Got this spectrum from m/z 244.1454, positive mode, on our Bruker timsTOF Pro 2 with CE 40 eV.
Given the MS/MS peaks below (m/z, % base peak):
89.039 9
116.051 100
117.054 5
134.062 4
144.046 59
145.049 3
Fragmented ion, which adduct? [M+H]+. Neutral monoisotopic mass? 243.1372. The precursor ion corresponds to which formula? C14H18N3O+. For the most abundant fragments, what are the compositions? 144.046 C9H6NO+, 116.051 C8H6N+. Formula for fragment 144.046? C9H6NO+. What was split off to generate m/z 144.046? C5H12N2. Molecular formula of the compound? C14H17N3O. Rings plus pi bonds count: 8. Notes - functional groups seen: amide, secondary amine, benzene ring, indole, piperazine. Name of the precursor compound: 7-[(3R)-3-methylpiperazine-1-carbonyl]-1H-indole. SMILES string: CC1CN(C(=O)c2cccc3cc[nH]c23)CCN1.
